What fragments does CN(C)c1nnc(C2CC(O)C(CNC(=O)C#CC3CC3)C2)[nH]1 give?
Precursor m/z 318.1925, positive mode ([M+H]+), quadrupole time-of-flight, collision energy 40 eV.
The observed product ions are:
93.034 28 C6H5O+
125.083 5 C5H9N4+
163.099 13 C8H11N4+
175.099 13 C9H11N4+
176.107 19 C11H14NO+
179.131 9 C9H15N4+
189.115 5 C10H13N4+
191.130 100 C10H15N4+
CCS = 182.1
